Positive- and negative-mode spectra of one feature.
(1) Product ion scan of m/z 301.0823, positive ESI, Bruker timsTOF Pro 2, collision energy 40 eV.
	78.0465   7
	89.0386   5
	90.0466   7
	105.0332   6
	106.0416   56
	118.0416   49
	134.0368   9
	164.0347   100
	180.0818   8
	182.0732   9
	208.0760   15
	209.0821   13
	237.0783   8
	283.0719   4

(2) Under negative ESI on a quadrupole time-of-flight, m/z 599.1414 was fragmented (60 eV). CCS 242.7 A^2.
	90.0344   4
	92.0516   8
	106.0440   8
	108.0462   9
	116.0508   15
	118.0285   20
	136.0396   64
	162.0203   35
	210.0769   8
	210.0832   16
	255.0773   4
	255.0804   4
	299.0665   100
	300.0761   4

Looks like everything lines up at 300.0750 from 301.0823 as [M+H]+; 300.0743 from 599.1414 as [2M-H]- neutral.
FORMULA	C15H12N2O5
FRAGMENTS	from the [2M-H]- precursor, 299.0665 C15H11N2O5-, 162.0203 C8H4NO3-, 136.0396 C7H6NO2-, 118.0285 C7H4NO-, 116.0508 C8H6N-
SMILES	Cc1cc(C(=O)Nc2cccc(C(=O)O)c2)ccc1[N+](=O)[O-]
